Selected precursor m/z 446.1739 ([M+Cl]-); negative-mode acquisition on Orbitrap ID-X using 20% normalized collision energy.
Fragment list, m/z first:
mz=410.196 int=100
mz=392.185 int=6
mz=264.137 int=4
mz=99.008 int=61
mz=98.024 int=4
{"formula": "C24H29NO5", "neutral_losses": "ClH (hydrogen chloride) to 410.196", "class": "Benzenoids > Benzene and substituted derivatives > Biphenyls and derivatives", "name": "Sacubitril", "smiles": "CCOC(=O)C(C)CC(Cc1ccc(-c2ccccc2)cc1)NC(=O)CCC(=O)O"}
